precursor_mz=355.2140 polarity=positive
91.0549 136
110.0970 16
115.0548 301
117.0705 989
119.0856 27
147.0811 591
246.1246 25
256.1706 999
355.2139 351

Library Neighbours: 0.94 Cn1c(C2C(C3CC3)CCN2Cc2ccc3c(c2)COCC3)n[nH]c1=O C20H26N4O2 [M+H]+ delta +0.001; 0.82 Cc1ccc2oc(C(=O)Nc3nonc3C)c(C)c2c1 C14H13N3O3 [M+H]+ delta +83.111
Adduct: [M+H]+
Candidate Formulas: C14H32Cl2N6 (+0.5 ppm), C12H28ClFN8O (+2.4 ppm), C20H26N4O2 (+3.2 ppm); 37 CHNOPSFCl formulas within 10 ppm
Formula: C20H26N4O2
Smiles: Cn1c(C2C(C3CC3)CCN2Cc2cccc3c2CCOC3)n[nH]c1=O
Instrument: Bruker timsTOF Pro 2
Collision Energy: 20/40/60 eV combined
